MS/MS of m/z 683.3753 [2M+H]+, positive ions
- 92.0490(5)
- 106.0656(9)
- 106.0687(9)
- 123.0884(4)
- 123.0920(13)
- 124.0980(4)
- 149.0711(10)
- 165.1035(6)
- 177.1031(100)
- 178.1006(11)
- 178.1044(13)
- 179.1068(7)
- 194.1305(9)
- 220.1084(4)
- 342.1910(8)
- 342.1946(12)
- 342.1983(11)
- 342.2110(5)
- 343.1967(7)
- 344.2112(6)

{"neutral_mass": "341.1852", "formula": "C18H23N5O2", "fragments": "342.1910 C18H24N5O2+, 194.1305 C10H16N3O+, 177.1031 C10H13N2O+, 165.1035 C9H13N2O+, 149.0711 C8H9N2O+, 123.0920 C7H11N2+, 106.0656 C7H8N+, 92.0490 C6H6N+", "smiles": "c1ccc(C(C)NC(=O)NCc2ccc(N3CCOCC3)nc2)nc1", "name": "3-{[6-(morpholin-4-yl)pyridin-3-yl]methyl}-1-[1-(pyridin-2-yl)ethyl]urea", "instrument": "Bruker timsTOF Pro 2", "collision_energy": "40 eV", "ccs": "251.2"}
